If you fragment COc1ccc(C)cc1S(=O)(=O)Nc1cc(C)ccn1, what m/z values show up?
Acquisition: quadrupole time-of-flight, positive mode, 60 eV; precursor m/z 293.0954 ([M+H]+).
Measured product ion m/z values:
w (0-5%)	195.094; 181.076; 168.081; 121.066; 107.050; 94.042; 93.044; 78.035
m (5-30%)	211.087; 197.109; 183.092; 182.085; 105.034; 93.071; 79.055; 78.047; 77.039
s (30-100%)	108.069; 91.055; 80.050
Collision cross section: 163.1
